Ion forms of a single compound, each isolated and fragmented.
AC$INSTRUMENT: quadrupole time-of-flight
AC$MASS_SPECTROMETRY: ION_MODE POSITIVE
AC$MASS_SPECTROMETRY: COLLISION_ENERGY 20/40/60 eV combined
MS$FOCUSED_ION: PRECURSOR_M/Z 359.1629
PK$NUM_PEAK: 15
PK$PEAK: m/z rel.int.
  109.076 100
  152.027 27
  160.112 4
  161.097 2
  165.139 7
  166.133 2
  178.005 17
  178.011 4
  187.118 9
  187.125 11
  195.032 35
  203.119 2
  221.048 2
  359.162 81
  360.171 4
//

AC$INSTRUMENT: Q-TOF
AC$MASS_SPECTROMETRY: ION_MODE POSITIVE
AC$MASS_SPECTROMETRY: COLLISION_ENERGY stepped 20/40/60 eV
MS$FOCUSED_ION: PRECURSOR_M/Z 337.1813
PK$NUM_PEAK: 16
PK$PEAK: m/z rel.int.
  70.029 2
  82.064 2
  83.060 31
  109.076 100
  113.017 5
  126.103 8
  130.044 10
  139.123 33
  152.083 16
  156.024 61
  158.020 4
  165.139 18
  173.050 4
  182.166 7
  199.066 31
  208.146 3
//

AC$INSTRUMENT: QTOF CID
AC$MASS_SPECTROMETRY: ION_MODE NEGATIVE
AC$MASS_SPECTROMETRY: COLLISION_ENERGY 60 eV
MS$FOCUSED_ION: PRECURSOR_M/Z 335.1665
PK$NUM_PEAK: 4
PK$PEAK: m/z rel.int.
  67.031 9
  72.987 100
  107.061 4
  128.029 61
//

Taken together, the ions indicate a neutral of 336.1737 from 359.1629 as [M+Na]+; 336.1740 from 337.1813 as [M+H]+; 336.1738 from 335.1665 as [M-H]-.
Question: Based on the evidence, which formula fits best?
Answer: C15H24N6OS
Question: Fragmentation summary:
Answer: from the [M+Na]+ precursor, 195.032 C5H8N4NaOS+, 178.005 C5H5N3NaOS+, 165.139 C10H17N2+, 109.076 C6H9N2+
Question: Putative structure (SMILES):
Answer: CCc1nnc(NC(=O)NC(C)c2cn(C(C)(C)C)nc2C)s1
Question: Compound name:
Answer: 1-[1-(1-tert-butyl-3-methyl-1H-pyrazol-4-yl)ethyl]-3-(5-ethyl-1,3,4-thiadiazol-2-yl)urea
